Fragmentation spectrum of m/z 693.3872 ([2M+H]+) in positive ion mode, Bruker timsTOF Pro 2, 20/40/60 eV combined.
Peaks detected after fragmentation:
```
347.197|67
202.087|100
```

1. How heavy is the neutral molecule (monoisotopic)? 346.1893
2. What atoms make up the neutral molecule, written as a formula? C19H26N2O4
3. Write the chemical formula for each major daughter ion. 347.197 C19H27N2O4+, 202.087 C12H12NO2+
4. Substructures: ester, amide, lactam, methoxy, benzene ring
5. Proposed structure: COC(=O)C(CC(C)C)NC(=O)c1ccc(N2CCCCC2=O)cc1
